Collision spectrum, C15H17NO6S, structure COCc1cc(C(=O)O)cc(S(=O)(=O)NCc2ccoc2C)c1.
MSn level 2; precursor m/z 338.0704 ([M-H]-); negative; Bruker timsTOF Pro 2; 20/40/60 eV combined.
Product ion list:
pk 106.066 3
pk 136.077 11
pk 169.020 2
pk 174.023 8
pk 200.039 100
pk 294.081 11
pk 338.071 20
Ion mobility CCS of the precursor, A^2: 180.8
